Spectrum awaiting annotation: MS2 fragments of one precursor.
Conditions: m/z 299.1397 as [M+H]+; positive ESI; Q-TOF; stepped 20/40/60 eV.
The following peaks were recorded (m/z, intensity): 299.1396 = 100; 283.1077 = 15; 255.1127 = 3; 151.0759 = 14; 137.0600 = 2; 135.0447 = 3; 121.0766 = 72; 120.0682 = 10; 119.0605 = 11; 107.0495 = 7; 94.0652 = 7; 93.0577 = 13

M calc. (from [M+H]+): 299.1397 - 1.0073 = 298.1324 Da
33 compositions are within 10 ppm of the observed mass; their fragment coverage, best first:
C17H18N2O3 +2.3 ppm, 100%
C12H19ClN6O +5.2 ppm, 100%
C11H19N6O2P +5.7 ppm, 100%
Parsimony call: C17H18N2O3 (+2.3 ppm, RDBE 10) beats C12H19ClN6O, which covers the fragments equally but needs more heteroatom kinds.
Peak-by-peak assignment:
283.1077 C16H15N2O3+, loss of CH4
151.0759 C9H11O2+, loss of C8H8N2O
121.0766 C7H9N2+, loss of C10H10O3
120.0682 C7H8N2+, loss of C10H11O3
119.0605 C7H7N2+, loss of C10H12O3
107.0495 C7H7O+, loss of C10H12N2O2; hydroxybenzyl
94.0652 C6H8N+, loss of C11H11NO3
93.0577 C6H7N+, loss of C11H12NO3
Which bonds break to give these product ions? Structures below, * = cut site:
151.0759 *Cc1ccc(OC)c(OC)c1
121.0766 *N1CCc2ccncc21
120.0682 *N1CCc2ccncc21
119.0605 *N1CCc2ccncc21
Structure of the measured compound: 2-(3,4-dimethoxyphenyl)-1-{1H,2H,3H-pyrrolo[2,3-c]pyridin-1-yl}ethan-1-one, C17H18N2O3, C1Cc2ccncc2N1C(=O)Cc1ccc(OC)c(OC)c1.
